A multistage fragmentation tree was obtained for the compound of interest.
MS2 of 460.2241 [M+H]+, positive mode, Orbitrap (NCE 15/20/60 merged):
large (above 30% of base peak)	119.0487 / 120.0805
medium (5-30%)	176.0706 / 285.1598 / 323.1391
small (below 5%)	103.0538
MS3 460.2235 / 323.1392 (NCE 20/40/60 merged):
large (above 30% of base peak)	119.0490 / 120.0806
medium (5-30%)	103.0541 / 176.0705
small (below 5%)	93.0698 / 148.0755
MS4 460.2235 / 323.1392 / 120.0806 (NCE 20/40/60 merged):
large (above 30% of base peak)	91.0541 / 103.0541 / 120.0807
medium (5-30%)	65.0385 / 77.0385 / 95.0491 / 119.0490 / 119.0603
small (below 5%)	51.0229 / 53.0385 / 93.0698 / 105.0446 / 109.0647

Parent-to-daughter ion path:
C27H30N3O4+, minus C8H11NO gives C19H19N2O3+, minus C11H9NO3 gives C8H10N+
Q: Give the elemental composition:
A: C27H29N3O4
Q: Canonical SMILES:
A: CCOc1ccc(NC(=O)C(Cc2ccccc2)NC(=O)CNC(=O)c2ccc(C)cc2)cc1
